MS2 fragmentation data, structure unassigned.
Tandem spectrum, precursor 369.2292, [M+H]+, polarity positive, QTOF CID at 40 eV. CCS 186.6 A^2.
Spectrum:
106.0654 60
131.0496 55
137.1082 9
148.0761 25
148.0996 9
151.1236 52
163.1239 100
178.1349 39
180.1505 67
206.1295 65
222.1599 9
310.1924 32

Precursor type [M+H]+; M(neutral) = 369.2292 - 1.0073 = 368.2219 Da.
Taking C21H28N4O2 from the 41 candidates at 10 ppm (+1.9 ppm error, RDBE 10).
Peak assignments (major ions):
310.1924 C19H24N3O+, loss of C2H5NO
206.1295 C11H16N3O+, loss of C10H13NO
180.1505 C10H18N3+, loss of C11H11NO2
178.1349 C10H16N3+, loss of C11H13NO2
163.1239 C10H15N2+, loss of C11H14N2O2
151.1236 C9H15N2+, loss of C12H14N2O2
148.0761 C9H10NO+, loss of C12H19N3O
131.0496 C9H7O+, loss of C12H22N4O
106.0654 C7H8N+, loss of C14H21N3O2
Which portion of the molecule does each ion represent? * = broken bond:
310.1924 *C(CC(=O)N1CCc2c(nc(C(C)C)n2C)C1)c1ccccc1
206.1295 *C(=O)N1CCc2c(nc(C(C)C)n2C)C1
180.1505 *N1CCc2c(nc(C(C)C)n2C)C1
178.1349 *N1CCc2c(nc(C(C)C)n2C)C1
With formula C21H28N4O2, the structure that explains the spectrum is CC(=O)NC(CC(=O)N1CCc2c(nc(C(C)C)n2C)C1)c1ccccc1.
